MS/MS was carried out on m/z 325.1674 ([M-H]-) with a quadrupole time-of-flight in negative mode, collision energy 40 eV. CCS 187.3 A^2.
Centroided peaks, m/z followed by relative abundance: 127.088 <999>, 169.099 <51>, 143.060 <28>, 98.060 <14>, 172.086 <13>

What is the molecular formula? C18H22N4O2. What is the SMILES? CC(=O)N1CCCC(C(=O)NCc2ncc(-c3ccccc3)[nH]2)C1. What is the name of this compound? 1-acetyl-N-[(5-phenyl-1H-imidazol-2-yl)methyl]piperidine-3-carboxamide.
